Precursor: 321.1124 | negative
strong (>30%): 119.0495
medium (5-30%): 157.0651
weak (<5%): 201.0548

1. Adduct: [M-H]-
2. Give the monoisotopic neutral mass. 322.1205
3. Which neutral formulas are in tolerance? C15H27ClOS2 (+1.5 ppm), C20H18O4 (-2.6 ppm), C9H20F2N2O8 (+2.8 ppm), C8H16ClFN10O (+4.9 ppm); 30 CHNOPSFCl formulas within 5 ppm
4. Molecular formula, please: C20H18O4
5. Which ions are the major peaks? 157.0651 C11H9O-; 119.0495 C8H7O-
6. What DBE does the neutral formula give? 12
7. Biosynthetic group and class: Shikimates and Phenylpropanoids; Flavonoids; Chalcones
8. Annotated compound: Isobavachromene
9. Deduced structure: CC1(C)C=Cc2c(ccc(C(=O)C=Cc3ccc(O)cc3)c2O)O1
10. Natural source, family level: Moraceae
11. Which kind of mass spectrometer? Orbitrap ID-X
12. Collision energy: NCE 60
